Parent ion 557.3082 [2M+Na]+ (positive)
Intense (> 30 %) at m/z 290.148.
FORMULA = C13H21N3O3
PRECURSOR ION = C26H42N6NaO6+
INSTRUMENT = Bruker timsTOF Pro 2
COLLISION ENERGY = 40 eV
CCS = 239.5
